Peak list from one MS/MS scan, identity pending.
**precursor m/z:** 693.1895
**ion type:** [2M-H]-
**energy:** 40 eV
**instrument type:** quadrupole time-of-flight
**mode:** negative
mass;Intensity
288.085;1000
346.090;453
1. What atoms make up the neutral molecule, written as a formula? C15H16F3NO5
2. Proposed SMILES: CC1(C(F)(F)F)CN(C(=O)c2ccc(OCC(=O)O)cc2)CCO1
